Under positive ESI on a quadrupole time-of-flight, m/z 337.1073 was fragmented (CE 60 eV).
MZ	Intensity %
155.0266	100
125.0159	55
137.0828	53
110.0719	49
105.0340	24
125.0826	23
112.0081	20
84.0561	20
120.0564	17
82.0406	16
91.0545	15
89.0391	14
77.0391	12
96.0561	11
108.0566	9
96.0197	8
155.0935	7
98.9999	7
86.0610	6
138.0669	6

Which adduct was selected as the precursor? [M+H]+
Assigned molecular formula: C15H17ClN4O3
Translate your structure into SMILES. COc1cc(CC(=O)NC2CCOC2c2ncn[nH]2)ccc1Cl
Identify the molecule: 2-(4-chloro-3-methoxyphenyl)-N-[(2R,3S)-2-(1H-1,2,4-triazol-5-yl)oxolan-3-yl]acetamide
